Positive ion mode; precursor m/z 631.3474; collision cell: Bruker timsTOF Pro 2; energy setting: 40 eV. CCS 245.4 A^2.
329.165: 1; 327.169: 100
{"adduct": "[2M+Na]+", "formula": "C17H24N2O3", "precursor_ion": "C34H48N4NaO6+"}
